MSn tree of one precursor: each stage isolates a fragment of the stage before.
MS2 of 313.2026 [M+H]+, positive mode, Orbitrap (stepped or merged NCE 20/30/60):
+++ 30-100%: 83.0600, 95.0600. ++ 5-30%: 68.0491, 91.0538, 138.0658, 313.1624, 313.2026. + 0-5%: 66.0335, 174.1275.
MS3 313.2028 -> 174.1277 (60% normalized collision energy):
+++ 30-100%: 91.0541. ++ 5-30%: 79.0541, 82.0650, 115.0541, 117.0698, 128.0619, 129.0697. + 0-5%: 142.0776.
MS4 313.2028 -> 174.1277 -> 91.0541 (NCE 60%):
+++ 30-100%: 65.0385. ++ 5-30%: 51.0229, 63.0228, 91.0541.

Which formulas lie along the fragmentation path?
C18H25N4O+ -(C6H9N3O)-> C12H16N+ -(C5H9N)-> C7H7+
{"formula": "C18H24N4O", "smiles": "c1cccc(C2CCC(NC(=O)NCc3cn[nH]c3C)CC2)c1"}
